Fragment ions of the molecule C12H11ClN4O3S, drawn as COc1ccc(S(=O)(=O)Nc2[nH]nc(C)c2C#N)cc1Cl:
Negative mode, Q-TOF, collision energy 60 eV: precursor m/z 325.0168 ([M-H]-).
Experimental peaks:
large (> 30 %): 125.987 111.000 107.025. medium (5–30 %): 141.982 121.051 120.044 90.009. small (≤ 5 %): 204.967 167.036 165.994 131.036 130.040.
